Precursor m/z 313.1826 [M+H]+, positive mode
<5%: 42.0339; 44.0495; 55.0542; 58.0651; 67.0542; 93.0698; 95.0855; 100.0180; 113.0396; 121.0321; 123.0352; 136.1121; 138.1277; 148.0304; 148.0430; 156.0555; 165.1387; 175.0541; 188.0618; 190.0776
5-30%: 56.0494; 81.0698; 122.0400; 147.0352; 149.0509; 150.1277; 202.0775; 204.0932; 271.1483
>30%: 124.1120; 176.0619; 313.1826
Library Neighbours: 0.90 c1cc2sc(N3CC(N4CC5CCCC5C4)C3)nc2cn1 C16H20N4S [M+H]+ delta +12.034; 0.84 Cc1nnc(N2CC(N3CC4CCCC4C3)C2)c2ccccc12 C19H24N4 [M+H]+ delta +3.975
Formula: C18H21FN4
Precursor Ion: C18H22FN4+
Rdbe: 10
Groups: tertiary amine, benzene ring, pyrrolidine, pyrimidine, aryl fluoride
Name: 6-fluoro-4-(3-{octahydrocyclopenta[c]pyrrol-2-yl}azetidin-1-yl)quinazoline
Smiles: Fc1ccc2ncnc(N3CC(N4CC5CCCC5C4)C3)c2c1
Instrument: Orbitrap ID-X, MSn scans merged into one pseudo-MS2
Collision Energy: stepped or merged NCE 20/30/40/60
